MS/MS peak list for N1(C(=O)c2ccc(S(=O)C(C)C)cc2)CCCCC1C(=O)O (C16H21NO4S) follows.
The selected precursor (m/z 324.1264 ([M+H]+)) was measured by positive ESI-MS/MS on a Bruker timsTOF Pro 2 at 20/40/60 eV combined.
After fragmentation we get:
{"mzs": [84.081, 94.995, 97.011, 105.033, 108.003, 122.990, 125.006, 130.087, 135.998, 153.001, 154.998, 220.079, 236.074, 264.069, 282.080, 324.127], "intensities": [11, 3, 10, 2, 3, 10, 10, 8, 6, 100, 6, 8, 2, 3, 13, 3], "ann": ["C5H10N+", "C5H3S+", "C5H5S+", "C7H5O+", "C6H4S+", "C6H3OS+", "C6H5OS+", "C6H12NO2+", "C7H4OS+", "C7H5O2S+", "", "C12H14NOS+", "C12H14NO2S+", "C13H14NO3S+", "C13H16NO4S+", "C16H22NO4S+"]}
